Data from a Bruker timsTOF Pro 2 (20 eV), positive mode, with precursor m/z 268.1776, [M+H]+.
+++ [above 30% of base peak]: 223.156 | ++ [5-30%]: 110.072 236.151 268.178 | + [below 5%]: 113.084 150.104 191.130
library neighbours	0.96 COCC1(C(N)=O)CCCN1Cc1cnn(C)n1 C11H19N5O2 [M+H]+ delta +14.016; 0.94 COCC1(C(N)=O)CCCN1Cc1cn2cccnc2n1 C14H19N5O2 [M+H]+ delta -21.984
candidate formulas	C12H21N5O2 (+3.0 ppm), C10H26N3O3P (-3.2 ppm), C7H22ClN9 (+6.2 ppm), C11H25NO6 (+8.0 ppm), C9H25N5O2S (-9.6 ppm); 7 CHNOPSFCl formulas within 10 ppm
formula	C12H21N5O2
smiles	C(OC)C1(C(N)=O)CCCN1Cc1cnn(CC)n1
